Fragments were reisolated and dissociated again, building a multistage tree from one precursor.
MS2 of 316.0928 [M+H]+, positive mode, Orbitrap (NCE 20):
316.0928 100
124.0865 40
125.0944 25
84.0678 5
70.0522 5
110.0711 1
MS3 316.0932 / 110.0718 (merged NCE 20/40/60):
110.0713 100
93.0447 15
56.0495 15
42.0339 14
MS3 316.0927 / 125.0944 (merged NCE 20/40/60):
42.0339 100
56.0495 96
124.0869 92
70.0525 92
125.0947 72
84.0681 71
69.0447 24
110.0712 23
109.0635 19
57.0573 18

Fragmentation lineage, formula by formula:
C13H16F2N3O2S+, minus C8H8F2O2S gives C5H8N3+
C13H16F2N3O2S+, minus C7H5F2O2S gives C6H11N3+
formula	C13H15F2N3O2S
smiles	CCc1nn(C)cc1NS(=O)(=O)c1cc(C)c(F)cc1F
